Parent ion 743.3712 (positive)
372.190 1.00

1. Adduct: [2M+H]+
2. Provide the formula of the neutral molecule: C18H24F3N3O2
3. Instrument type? Bruker timsTOF Pro 2
4. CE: 20 eV
5. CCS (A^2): 261.3
